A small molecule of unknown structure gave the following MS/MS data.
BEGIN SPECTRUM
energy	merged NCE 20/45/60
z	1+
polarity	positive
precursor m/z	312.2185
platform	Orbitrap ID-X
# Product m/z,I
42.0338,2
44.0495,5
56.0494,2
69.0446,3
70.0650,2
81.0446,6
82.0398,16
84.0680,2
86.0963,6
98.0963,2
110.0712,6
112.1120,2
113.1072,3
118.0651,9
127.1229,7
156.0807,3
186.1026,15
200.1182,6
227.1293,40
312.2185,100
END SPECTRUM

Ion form [M+H]+; neutral M computed as 312.2185 - 1.0073 = 311.2112.
Accurate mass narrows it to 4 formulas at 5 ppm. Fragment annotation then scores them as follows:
C18H25N5 +0.7 ppm, 100%
C14H30FNO5 +1.4 ppm, 37%
C15H26FN5O -2.9 ppm, 53%
C18H25N5 accounts for the largest share of fragment intensity and is selected (+0.7 ppm, RDBE 9).
Major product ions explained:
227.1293 C13H15N4+, loss of C5H11N
186.1026 C11H12N3+, loss of C7H14N2
127.1229 C7H15N2+, loss of C11H11N3
86.0963 C5H12N+, loss of C13H14N4
81.0446 C4H5N2+, loss of C14H21N3
44.0495 C2H6N+, loss of C16H20N4
Identified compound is 6-methyl-3-(3-methylphenyl)-5-(4-propylpiperazin-1-yl)-1,2,4-triazine; C18H25N5; C(C)CN1CCN(c2nc(-c3cccc(C)c3)nnc2C)CC1
